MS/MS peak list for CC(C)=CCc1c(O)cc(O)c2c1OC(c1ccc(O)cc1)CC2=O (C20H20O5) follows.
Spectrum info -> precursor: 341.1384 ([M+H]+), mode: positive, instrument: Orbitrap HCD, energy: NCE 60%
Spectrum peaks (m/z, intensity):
over 30%: m/z 165.018; 183.029
5 to 30%: m/z 55.018; 107.049; 137.023; 141.018
up to 5%: m/z 68.997; 81.033; 97.028; 99.007; 147.044
